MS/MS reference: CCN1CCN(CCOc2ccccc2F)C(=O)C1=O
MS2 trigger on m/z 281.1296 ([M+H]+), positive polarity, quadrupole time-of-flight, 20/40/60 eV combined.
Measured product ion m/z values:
high (> 30 %): 281.130 [C14H18FN2O3+]; 169.098; 141.103 [C7H13N2O+]
mid (5–30 %): 99.056 [C4H7N2O+]; 70.065 [C4H8N+]; 113.071 [C5H9N2O+]; 113.108 [C6H13N2+]; 141.066 [C6H9N2O2+]
